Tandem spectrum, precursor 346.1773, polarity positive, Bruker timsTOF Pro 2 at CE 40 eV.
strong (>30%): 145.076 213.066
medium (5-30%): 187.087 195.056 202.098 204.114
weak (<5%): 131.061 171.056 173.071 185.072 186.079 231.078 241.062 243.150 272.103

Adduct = [M+H]+
Candidate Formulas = C11H29ClN5O3P (+1.1 ppm), C9H25FN7O4P (+3.1 ppm), C18H23N3O4 (+3.4 ppm); 47 CHNOPSFCl formulas within 10 ppm
Formula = C18H23N3O4
Fragments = 213.066 C12H9N2O2+; 204.114 C11H14N3O+; 202.098 C11H12N3O+; 187.087 C11H11N2O+; 145.076 C9H9N2+
Smiles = CNC(=O)Cn1ccc2ccc(NC(=O)C(C(=O)O)C(C)(C)C)cc21
